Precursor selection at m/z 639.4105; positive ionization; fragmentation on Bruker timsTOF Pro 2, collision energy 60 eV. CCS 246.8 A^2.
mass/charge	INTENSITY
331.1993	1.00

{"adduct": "[2M+Na]+", "formula": "C17H28N2O3", "precursor_ion": "C34H56N4NaO6+"}
